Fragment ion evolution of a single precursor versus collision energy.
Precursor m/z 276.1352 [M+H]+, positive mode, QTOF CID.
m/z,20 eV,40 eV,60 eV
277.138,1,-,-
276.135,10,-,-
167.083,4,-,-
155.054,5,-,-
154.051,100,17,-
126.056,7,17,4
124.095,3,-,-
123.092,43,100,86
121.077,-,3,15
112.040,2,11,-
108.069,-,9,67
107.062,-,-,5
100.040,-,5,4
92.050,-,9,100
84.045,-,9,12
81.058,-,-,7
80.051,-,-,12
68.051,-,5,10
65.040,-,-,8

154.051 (C7H8NO3+) is most intense at low collision energy but is overtaken by 92.050 (C6H6N+) at high collision energy.
1. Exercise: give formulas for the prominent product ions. 154.051 C7H8NO3+, 126.056 C6H8NO2+, 123.092 C7H11N2+, 121.077 C7H9N2+, 112.040 C5H6NO2+, 108.069 C6H8N2+, 92.050 C6H6N+, 84.045 C4H6NO+
2. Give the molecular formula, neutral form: C14H17N3O3
3. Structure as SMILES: c1(N(C)C(=O)CCN2C(=O)CCC2=O)ncccc1C
